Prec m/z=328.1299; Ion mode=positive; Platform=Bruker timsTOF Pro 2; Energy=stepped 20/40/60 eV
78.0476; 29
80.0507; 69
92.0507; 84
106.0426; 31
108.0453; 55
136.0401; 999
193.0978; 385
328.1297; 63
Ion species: [M+H]+
Top-ranked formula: C17H17N3O4
Proposed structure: Cc1cc(=O)c(C(=O)N(Cc2ccc([N+](=O)[O-])cc2)C2CC2)c[nH]1
Identity: N-cyclopropyl-6-methyl-N-[(4-nitrophenyl)methyl]-4-oxo-1,4-dihydropyridine-3-carboxamide
